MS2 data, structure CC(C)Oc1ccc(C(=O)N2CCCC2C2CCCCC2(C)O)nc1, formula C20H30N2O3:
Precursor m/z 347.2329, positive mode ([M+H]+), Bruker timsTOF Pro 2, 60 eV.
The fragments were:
70.0652(5) <C4H8N+>
76.0183(2) <C5H2N+>
94.0291(100) <C5H4NO+>
122.0241(22) <C6H4NO2+>
CCS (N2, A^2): 189.3
